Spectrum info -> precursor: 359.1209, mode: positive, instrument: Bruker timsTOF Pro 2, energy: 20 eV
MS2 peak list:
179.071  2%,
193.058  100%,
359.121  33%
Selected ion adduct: [M+H]+. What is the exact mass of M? 358.1129. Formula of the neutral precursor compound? C19H16F2N2O3. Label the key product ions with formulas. 193.058 C10H7F2N2+. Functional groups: benzene ring; pyrazole; aryl fluoride. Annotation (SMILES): c12cc(OCc3ccn(-c4c(F)cccc4F)n3)ccc1OCCCO2.
